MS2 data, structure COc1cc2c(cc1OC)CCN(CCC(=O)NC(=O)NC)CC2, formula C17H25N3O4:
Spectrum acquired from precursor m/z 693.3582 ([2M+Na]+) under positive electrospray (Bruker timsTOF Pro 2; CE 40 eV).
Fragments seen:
	220.134 <0.02> [C13H18NO2+]
	256.128 <0.10>
	256.134 <0.04>
	301.154 <0.03>
	327.132 <0.26> [C16H20N2NaO4+]
	358.173 <1.00> [C17H25N3NaO4+]
CCS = 258.1
